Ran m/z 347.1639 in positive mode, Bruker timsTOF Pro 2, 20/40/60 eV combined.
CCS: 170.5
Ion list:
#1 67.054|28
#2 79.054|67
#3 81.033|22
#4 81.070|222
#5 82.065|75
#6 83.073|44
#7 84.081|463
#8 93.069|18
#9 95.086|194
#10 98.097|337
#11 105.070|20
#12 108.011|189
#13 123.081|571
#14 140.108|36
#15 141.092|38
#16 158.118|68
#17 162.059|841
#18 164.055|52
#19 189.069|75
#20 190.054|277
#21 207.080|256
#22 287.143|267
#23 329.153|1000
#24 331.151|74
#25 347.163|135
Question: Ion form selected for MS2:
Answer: [M+H]+
Question: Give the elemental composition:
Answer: C15H26N2O5S
Question: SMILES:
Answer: CS(=O)(=O)N1CCC(C(=O)NC2(CC(=O)O)CCCCC2)CC1
